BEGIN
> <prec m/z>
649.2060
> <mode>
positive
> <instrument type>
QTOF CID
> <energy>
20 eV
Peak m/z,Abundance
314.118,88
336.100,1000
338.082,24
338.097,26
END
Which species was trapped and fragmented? [2M+Na]+. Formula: C13H19N3O4S.
